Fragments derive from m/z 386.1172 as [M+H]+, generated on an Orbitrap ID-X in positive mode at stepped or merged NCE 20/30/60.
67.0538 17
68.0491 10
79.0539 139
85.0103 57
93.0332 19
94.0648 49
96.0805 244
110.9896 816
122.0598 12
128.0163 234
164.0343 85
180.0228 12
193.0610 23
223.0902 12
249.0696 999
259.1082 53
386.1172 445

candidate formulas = C13H18F3N3O7 (+0.6 ppm), C19H19N3O4S (+0.8 ppm), C22H16ClN5 (+1.3 ppm), C15H23F3NO3PS (+2.8 ppm), C13H20N7O3PS (+3.4 ppm); 68 CHNOPSFCl formulas within 5 ppm
formula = C19H19N3O4S
fragments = 249.0696 C12H13N2O2S+, 128.0163 C5H6NOS+, 110.9896 C5H3OS+, 96.0805 C6H10N+, 79.0539 C6H7+
smiles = O=C(NC1CC2CC1N(C(=O)Nc1ccc3c(c1)OCO3)C2)c1cccs1
